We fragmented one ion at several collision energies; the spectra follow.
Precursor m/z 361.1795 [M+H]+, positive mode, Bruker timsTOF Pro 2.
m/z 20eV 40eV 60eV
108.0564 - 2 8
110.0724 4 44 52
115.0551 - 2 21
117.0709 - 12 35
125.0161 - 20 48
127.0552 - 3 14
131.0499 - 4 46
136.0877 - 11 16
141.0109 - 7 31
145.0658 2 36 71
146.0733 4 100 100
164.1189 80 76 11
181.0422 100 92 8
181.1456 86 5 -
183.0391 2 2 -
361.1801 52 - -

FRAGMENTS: 181.1456 C9H17N4+; 181.0422 C10H10ClO+; 164.1189 C9H14N3+; 145.0658 C10H9O+; 141.0109 C7H6ClO+; 136.0877 C7H10N3+; 131.0499 C9H7O+; 127.0552 C10H7+
FORMULA: C19H25ClN4O
SMILES: Cc1cc(N2CCC(NC3CCCOc4c(Cl)cccc43)CC2)[nH]n1
